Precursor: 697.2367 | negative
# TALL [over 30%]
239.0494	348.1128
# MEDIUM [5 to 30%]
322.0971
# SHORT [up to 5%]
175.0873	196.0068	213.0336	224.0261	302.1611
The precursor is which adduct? [2M-H]-. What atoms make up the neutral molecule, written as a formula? C15H19N5O3S. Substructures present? amide, sulfonamide, benzene ring. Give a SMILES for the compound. CCc1nnc2n1CCN(C(=O)c1ccc(C)c(S(N)(=O)=O)c1)C2. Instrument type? Bruker timsTOF Pro 2. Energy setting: 60 eV. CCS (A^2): 254.5.
